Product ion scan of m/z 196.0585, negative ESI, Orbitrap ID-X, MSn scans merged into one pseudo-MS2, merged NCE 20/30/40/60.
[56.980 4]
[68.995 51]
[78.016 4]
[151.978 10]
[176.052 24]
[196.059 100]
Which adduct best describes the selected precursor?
[M-H]-
Assigned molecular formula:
C7H10F3NO2
Assign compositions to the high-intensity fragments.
176.052 C7H8F2NO2-; 78.016 C2H2F2N-; 68.995 CF3-
Unsaturation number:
2
Predicted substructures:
carboxylic acid; tertiary amine; pyrrolidine; trifluoromethyl
Proposed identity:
1-(2,2,2-trifluoroethyl)pyrrolidine-3-carboxylic acid
Structure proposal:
O=C(O)C1CCN(CC(F)(F)F)C1
